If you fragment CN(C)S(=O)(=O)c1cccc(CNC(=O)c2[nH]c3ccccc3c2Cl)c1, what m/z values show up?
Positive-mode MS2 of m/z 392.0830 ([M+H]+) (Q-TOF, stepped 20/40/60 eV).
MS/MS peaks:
       mz abundance
===================
  91.0546        75
 106.0655        24
 117.0577        16
 150.0109        17
 152.0269       100
 155.0184        24
 178.0060        53
 204.0810        25
 205.0880        21
 240.0541        22
 241.0644        28
 247.0867        33
 248.0942        22
 392.0842        70
CCS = 184.9
